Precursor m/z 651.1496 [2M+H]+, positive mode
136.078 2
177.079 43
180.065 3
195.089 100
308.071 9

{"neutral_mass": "325.0732", "formula": "C13H15N3O5S", "fragments": "180.065 C9H10NO3+", "smiles": "COc1ccc(CCC(=O)O)cc1NS(=O)(=O)c1cn[nH]c1", "instrument": "Bruker timsTOF Pro 2", "collision_energy": "40 eV", "ccs": "232.0"}
